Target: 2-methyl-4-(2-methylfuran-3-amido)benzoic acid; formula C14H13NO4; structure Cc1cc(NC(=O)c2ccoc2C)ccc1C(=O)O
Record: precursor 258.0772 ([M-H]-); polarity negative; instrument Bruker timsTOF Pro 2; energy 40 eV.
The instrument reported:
Big peaks, > 30 %: [106.066 [C7H8N-]]
Mid-size peaks, 5–30 %: [81.035 [C5H5O-] / 132.046 [C8H6NO-]]
Small peaks, ≤ 5 %: [150.056 [C8H8NO2-]]
